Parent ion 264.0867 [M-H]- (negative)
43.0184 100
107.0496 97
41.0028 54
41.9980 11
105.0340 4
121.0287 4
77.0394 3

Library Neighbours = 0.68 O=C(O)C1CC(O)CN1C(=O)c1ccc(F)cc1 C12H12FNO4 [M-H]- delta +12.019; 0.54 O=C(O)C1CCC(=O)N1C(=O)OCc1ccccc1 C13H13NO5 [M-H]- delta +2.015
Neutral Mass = 265.0950
Formula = C13H15NO5
Fragments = 107.0496 C7H7O-; 105.0340 C7H5O-; 43.0184 C2H3O-; 41.9980 CNO-; 41.0028 C2HO-
Smiles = O=C(O)C1CN(C(=O)OCc2ccccc2)CCO1
Instrument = Orbitrap ID-X
Collision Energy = NCE 60%
